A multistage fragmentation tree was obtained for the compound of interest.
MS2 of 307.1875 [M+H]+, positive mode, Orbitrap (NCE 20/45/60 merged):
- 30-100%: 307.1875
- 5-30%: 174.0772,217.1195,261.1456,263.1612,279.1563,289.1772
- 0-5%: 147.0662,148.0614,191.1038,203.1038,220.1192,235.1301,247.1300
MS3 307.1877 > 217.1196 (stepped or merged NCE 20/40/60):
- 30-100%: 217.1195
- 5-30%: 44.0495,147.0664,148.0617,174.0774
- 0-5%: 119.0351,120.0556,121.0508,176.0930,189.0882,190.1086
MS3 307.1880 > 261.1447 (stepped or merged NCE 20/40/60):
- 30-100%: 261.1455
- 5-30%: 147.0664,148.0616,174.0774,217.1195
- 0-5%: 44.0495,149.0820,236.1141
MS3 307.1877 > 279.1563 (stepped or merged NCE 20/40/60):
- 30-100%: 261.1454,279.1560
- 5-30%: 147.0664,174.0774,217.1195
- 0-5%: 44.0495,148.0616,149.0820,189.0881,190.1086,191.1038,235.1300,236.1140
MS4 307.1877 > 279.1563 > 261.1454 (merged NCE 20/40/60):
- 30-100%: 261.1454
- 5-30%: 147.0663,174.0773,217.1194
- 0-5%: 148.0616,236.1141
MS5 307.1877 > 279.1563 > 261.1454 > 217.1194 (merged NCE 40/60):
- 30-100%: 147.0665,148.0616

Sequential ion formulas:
C14H23N6O2+ -(C4H10O2)-> C10H13N6+
C14H23N6O2+ -(C2H6O)-> C12H17N6O+
C14H23N6O2+ -(C2H4)-> C12H19N6O2+ -(H2O)-> C12H17N6O+ -(C2H4O)-> C10H13N6+
Q: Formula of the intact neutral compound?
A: C14H22N6O2
Q: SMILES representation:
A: CCN(CCO)c1nc(N2CCOCC2)c2cnn(C)c2n1
